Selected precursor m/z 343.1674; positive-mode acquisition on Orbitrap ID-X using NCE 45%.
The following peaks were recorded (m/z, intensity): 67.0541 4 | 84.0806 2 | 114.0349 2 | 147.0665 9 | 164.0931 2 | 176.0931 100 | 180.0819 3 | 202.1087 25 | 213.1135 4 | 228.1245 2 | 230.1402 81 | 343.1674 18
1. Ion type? [M+H]+
2. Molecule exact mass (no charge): 342.1604
3. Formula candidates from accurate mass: C13H24F2N2O6 (-0.3 ppm), C17H19FN6O (-0.9 ppm), C15H28ClFO5 (-2.4 ppm), C12H28ClN4O3P (+4.0 ppm); 30 CHNOPSFCl formulas within 5 ppm
4. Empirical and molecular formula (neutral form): C17H19FN6O
5. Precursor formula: C17H20FN6O+
6. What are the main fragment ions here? 230.1402 C12H16N5+; 202.1087 C10H12N5+; 176.0931 C8H10N5+; 147.0665 C7H7N4+; 67.0541 C5H7+
7. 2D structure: Cc1nc(N2CCC(COc3ccc(F)cn3)C2)c2cnn(C)c2n1
8. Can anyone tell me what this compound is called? 2-[(1-{1,6-dimethyl-1H-pyrazolo[3,4-d]pyrimidin-4-yl}pyrrolidin-3-yl)methoxy]-5-fluoropyridine
